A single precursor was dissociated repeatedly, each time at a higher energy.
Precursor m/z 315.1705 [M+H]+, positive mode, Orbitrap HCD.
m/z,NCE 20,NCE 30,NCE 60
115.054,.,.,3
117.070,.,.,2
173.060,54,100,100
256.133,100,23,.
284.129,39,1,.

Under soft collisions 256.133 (C16H18NO2+) leads; under hard collisions 173.060 (C11H9O2+) leads.
{"formula": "C18H22N2O3", "smiles": "CCc1ccc2occ(C(=O)N3CCCCC3C(=O)NC)c2c1"}
